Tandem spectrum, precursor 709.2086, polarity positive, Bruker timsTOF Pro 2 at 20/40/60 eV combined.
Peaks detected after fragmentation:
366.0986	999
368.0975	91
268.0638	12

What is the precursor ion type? [2M+Na]+
Formula: C15H21NO6S
Detected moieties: carboxylic acid, methoxy, sulfonamide, benzene ring
What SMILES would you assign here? COCc1ccc(OC)c(S(=O)(=O)N(C)C2CC(C(=O)O)C2)c1
